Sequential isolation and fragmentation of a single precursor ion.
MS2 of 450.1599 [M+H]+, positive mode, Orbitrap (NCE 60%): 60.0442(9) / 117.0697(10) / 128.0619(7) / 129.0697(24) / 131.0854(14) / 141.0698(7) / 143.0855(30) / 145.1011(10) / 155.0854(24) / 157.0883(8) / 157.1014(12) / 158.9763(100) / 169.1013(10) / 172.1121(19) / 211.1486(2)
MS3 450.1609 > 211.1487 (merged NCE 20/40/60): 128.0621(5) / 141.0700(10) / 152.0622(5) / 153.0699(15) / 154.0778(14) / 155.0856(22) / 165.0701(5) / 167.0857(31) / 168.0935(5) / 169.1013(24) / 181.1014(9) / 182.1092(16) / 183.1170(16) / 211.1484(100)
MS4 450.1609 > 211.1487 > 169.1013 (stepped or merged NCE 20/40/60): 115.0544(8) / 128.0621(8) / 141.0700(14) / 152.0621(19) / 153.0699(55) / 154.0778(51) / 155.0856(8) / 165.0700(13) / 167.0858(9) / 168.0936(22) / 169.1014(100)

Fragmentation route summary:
C24H30Cl2NO3+ -(C8H11Cl2NO3)-> C16H19+ -(C3H6)-> C13H13+
Q: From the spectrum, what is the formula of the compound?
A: C24H29Cl2NO3
Q: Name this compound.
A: Mevidalen
Q: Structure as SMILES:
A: CC1c2cccc(CCC(C)(C)O)c2CC(CO)N1C(=O)Cc1c(Cl)cccc1Cl
